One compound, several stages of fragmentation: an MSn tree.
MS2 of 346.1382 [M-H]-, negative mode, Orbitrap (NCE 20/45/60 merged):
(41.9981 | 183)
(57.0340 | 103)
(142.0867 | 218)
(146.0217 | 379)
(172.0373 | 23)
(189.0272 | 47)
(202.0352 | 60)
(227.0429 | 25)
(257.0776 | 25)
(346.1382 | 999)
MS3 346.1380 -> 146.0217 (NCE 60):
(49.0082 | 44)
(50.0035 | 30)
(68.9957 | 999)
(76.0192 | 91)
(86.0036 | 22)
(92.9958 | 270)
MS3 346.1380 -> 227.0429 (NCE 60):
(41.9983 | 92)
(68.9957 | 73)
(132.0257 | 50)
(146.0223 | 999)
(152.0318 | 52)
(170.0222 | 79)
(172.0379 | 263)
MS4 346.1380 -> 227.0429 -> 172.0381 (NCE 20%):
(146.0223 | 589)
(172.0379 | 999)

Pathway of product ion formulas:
C15H19F3N3O3- -(C9H16N2O3)-> C6H3F3N-
1. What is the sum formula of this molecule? C15H20F3N3O3
2. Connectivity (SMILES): FC(F)(F)c1cc(C(=O)NCC2(CO)COCC(C)N2C)ccn1
